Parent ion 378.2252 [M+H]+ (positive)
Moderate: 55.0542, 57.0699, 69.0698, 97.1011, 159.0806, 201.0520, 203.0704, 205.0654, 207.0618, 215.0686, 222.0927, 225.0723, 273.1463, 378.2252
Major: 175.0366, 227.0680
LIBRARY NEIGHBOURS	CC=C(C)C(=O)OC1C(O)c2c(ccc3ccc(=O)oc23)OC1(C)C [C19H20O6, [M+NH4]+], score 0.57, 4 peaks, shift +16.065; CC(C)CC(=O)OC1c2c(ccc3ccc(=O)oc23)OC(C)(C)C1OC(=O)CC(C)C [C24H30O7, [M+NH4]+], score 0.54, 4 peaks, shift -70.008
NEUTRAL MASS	377.2178
CANDIDATE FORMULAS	C19H30F3NO3 (+0.4 ppm), C15H29F2N7S (+1.6 ppm), C15H32N5O4P (-3.4 ppm), C12H27F4N7O2 (+4.5 ppm), C16H31N3O7 (+4.6 ppm); 17 CHNOPSFCl formulas within 5 ppm
FORMULA	C19H30F3NO3
FRAGMENTS	227.0680 C12H10F3O+, 207.0618 C12H9F2O+, 175.0366 C8H6F3O+
DIAGNOSTIC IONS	57.0699 = butyl cation
SMILES	CCCCCCCOc1ccc(CCC(N)(CO)CO)cc1C(F)(F)F
NAME	Amiselimod
INSTRUMENT	Orbitrap ID-X
COLLISION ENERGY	30% (normalized)
